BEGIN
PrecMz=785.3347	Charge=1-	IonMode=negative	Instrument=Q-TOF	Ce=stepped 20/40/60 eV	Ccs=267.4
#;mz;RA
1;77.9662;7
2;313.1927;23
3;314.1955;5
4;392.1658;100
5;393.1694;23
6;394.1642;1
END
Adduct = [2M-H]-
Formula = C19H27N3O4S
Fragments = 313.1927 C19H25N2O2-; 77.9662 NO2S-
Smiles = NS(=O)(=O)N1CCC(C(=O)NC2c3ccccc3CC23CCOCC3)CC1
